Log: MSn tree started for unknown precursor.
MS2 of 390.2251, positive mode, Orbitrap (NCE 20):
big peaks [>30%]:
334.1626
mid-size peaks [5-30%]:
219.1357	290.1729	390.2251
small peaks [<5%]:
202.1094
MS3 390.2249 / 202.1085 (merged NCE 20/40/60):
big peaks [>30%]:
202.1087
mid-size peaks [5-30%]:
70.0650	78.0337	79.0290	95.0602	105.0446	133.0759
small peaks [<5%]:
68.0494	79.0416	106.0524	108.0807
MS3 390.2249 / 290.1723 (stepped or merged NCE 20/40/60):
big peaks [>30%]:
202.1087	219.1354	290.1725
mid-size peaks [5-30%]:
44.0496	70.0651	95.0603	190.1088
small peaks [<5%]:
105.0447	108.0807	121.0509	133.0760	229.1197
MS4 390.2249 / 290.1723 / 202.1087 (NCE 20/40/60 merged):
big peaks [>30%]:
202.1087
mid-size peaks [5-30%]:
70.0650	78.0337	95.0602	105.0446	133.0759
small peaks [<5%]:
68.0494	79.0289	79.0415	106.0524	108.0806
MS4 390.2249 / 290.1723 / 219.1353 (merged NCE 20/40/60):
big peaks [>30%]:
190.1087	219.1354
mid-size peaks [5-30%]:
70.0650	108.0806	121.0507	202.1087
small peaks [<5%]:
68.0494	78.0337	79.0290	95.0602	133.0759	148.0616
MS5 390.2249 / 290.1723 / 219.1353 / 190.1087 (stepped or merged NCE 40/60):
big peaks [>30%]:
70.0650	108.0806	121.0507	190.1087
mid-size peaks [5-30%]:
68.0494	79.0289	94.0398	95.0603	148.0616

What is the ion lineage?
C18H28N7O3+, minus C8H16N2O3 gives C10H12N5+
C18H28N7O3+, minus C5H8O2 gives C13H20N7O+, minus C3H8N2O gives C10H12N5+
C18H28N7O3+, minus C5H8O2 gives C13H20N7O+, minus C3H5NO gives C10H15N6+, minus CH3N gives C9H12N5+
Name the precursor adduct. [M+H]+
Neutral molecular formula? C18H27N7O3
Give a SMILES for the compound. C(=O)(NC(C)C(=O)NCc1nnc2ccc(N3CCCC3)nn12)OC(C)(C)C
